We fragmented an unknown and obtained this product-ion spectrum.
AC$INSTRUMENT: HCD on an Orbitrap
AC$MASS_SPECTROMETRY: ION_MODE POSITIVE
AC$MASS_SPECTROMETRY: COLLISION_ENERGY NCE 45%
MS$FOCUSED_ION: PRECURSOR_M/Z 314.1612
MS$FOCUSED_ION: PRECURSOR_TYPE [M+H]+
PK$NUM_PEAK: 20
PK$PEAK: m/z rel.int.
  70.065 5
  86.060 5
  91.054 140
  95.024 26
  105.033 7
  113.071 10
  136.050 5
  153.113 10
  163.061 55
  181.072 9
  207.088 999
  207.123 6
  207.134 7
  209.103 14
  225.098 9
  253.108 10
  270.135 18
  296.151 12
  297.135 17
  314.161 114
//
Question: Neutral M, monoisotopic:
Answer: 313.1539
Question: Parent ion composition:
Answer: C16H20N5O2+
Question: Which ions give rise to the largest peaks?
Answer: 207.088 C9H11N4O2+; 163.061 C7H7N4O+; 91.054 C7H7+
Question: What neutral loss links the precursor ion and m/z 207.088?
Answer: C7H9N
Question: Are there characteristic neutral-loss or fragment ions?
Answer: 91.054 = benzyl/tropylium
Question: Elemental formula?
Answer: C16H19N5O2
Question: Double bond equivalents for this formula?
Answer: 10
Question: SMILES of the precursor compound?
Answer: Nc1nc(N2CCOCC2)ncc1C(=O)NCc1ccccc1
Question: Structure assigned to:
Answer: 4-AMINO-N-BENZYL-2-(MORPHOLIN-4-YL)PYRIMIDINE-5-CARBOXAMIDE
